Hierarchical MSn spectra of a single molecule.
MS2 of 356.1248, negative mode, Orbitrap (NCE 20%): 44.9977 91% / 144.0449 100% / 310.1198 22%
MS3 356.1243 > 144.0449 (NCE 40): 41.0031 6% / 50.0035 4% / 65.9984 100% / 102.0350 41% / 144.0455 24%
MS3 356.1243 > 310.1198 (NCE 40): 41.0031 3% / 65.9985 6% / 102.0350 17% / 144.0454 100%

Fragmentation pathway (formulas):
C18H18N3O5- -(C9H12N2O4)-> C9H6NO-
C18H18N3O5- -(CH2O2)-> C17H16N3O3-
{"adduct": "[M+HCOO]-", "formula": "C17H17N3O3", "smiles": "Cc1noc(C)c1CC(=O)NCc1cc(-c2ccccc2)on1"}
